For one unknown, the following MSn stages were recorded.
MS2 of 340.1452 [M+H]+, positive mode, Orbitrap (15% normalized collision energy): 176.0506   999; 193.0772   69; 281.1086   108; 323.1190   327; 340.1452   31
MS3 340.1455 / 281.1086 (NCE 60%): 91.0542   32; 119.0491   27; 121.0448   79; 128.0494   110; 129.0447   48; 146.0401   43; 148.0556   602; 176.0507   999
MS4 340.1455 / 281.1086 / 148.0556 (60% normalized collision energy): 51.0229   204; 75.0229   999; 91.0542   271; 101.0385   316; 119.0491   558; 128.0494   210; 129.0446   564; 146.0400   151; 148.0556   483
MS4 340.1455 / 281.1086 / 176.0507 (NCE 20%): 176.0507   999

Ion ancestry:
C19H19FN3O2+, minus C2H5NO gives C17H14FN2O+, minus C8H7NO gives C9H7FN+
C19H19FN3O2+, minus C2H5NO gives C17H14FN2O+, minus C7H7N gives C10H7FNO+
1. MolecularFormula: C19H18FN3O2
2. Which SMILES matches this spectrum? Cn1cc(C(=O)NC(CC(N)=O)c2ccccc2)c2cc(F)ccc21
